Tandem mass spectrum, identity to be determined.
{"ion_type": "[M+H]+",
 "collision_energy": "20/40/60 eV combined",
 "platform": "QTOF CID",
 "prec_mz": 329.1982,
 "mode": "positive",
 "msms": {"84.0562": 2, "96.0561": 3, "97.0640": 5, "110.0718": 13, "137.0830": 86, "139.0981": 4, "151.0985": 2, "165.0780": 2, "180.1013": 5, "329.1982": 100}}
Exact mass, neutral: 328.1899. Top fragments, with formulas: 139.0981 C6H11N4+; 137.0830 C6H9N4+; 110.0718 C5H8N3+; 96.0561 C4H6N3+. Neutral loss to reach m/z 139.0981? C12H14O2. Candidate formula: C18H24N4O2. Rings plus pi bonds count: 9. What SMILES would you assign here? Cc1ccc(C(C)C)cc1OCC(=O)N1CCn2c(C)nnc2C1.
